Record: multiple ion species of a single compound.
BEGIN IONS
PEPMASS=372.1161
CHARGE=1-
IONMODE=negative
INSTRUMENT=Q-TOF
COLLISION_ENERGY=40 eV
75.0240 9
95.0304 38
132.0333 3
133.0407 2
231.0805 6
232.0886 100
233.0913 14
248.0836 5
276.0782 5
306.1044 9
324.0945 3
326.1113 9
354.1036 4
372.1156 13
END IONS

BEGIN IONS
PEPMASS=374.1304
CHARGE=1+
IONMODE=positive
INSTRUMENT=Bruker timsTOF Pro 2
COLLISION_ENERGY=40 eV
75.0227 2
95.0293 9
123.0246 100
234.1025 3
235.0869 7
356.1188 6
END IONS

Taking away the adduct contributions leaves 373.1234 from 372.1161 as [M-H]-, 373.1231 from 374.1304 as [M+H]+.
1. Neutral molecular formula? C22H16FN3O2
2. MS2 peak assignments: from the [M+H]+ precursor, 356.1188 C22H15FN3O+, 235.0869 C15H11N2O+, 234.1025 C15H12N3+, 123.0246 C7H4FO+, 95.0293 C6H4F+
3. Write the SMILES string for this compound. Cc1ccc(-c2nc3ccccc3nc2O)c(NC(=O)c2ccccc2F)c1
4. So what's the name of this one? 2-fluoro-N-[2-(3-hydroxyquinoxalin-2-yl)-5-methylphenyl]benzamide
